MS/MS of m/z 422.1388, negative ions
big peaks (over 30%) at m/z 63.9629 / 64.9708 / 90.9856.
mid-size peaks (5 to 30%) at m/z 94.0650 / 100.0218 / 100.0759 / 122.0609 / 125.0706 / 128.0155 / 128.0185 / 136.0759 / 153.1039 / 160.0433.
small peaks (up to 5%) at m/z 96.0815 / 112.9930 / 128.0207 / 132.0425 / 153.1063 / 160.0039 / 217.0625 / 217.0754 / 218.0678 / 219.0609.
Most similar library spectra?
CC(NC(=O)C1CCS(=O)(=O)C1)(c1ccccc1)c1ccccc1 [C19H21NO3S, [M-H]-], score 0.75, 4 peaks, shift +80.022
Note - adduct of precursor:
[M+HCOO]-
Calc. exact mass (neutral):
377.1409
Provide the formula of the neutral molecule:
C18H23N3O4S
Annotated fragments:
90.9856 C2H3O2S-, 64.9708 HO2S-, 63.9629 O2S-
From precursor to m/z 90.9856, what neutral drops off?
C17H21N3O4
Any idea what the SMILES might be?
CNC(=O)C1CCS(=O)(=O)C12CN(C(=O)NC1Cc3ccccc3C1)C2
Exam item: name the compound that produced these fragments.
N2-(2,3-dihydro-1H-inden-2-yl)-N8-methyl-5,5-dioxo-5lambda6-thia-2-azaspiro[3.4]octane-2,8-dicarboxamide
Instrument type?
Bruker timsTOF Pro 2
Collision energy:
60 eV
CCS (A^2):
197.6
